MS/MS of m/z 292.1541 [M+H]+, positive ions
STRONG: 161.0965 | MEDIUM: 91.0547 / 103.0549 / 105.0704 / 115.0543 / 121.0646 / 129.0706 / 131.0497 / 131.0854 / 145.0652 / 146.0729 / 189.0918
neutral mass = 291.1471
candidate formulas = C14H23F2NOS (-0.1 ppm), C16H21NO4 (-0.8 ppm), C9H18F5N5 (-4.9 ppm), C7H20F3N7S (+5.2 ppm), C14H26FNS2 (-7.7 ppm); 16 CHNOPSFCl formulas within 10 ppm
formula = C16H21NO4
fragments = 161.0965 C11H13O+; 146.0729 C10H10O+; 131.0854 C10H11+; 131.0497 C9H7O+; 129.0706 C10H9+; 105.0704 C8H9+; 103.0549 C8H7+; 91.0547 C7H7+
groups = carboxylic acid, amide, methoxy, benzene ring
smiles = COc1cc(C2(C(=O)N(C)C(C)C(=O)O)CC2)ccc1C
instrument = Bruker timsTOF Pro 2
collision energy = 20/40/60 eV combined
ccs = 167.6
